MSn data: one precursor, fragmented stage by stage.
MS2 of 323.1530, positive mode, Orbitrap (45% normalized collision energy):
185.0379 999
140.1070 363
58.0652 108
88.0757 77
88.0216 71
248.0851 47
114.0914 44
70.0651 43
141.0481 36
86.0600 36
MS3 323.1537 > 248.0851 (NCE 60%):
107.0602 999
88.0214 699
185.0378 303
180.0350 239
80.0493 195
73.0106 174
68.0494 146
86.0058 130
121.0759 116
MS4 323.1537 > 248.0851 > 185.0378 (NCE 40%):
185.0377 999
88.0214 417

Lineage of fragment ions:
C15H23N4O2S+ -(C3H9NO)-> C12H14N3OS+
Give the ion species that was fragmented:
[M+H]+
Q: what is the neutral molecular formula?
C15H22N4O2S
In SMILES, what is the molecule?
CN1CCOC2CCN(C(=O)c3csc(NC4CC4)n3)CC21
